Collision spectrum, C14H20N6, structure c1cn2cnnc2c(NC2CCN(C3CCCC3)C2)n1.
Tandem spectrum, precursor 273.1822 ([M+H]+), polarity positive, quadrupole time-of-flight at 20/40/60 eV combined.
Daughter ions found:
70.065	13	C4H8N+
82.040	3
98.097	2	C6H12N+
109.051	3
121.051	3	C5H5N4+
135.067	4
136.062	17	C5H6N5+
138.128	3	C9H16N+
153.139	3	C9H17N2+
160.062	8	C7H6N5+
176.093	7	C8H10N5+
177.090	2	C7H9N6+
188.093	9	C9H10N5+
205.120	21	C9H13N6+
273.183	100	C14H21N6+
CCS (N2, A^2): 161.2
